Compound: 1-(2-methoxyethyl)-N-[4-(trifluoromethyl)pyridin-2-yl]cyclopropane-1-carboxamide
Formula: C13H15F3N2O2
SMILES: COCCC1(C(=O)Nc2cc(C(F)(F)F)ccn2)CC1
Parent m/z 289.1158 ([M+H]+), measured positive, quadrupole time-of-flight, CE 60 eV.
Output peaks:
146.022	100
67.054	68
85.065	67
126.015	43
77.039	37
65.038	33
95.050	28
175.048	8
CCS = 158.7
